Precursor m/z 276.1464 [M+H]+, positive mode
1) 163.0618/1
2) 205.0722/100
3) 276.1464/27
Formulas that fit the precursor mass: C8H20F3N5S (-0.1 ppm), C10H18FN5O3 (-0.9 ppm), C13H17N5O2 (+3.3 ppm), C12H22ClN3O2 (-3.4 ppm); 6 CHNOPSFCl formulas within 5 ppm
Suggest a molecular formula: C13H17N5O2
Top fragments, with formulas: 205.0722 C9H9N4O2+
What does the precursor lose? C4H9N (pyrrolidine) to 205.0722
Sum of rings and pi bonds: 8
What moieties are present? amide; methoxy; pyrrolidine
What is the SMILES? COc1ccc2nnc(CCC(=O)N3CCCC3)n2n1
MS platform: Orbitrap ID-X
CE: NCE 20%
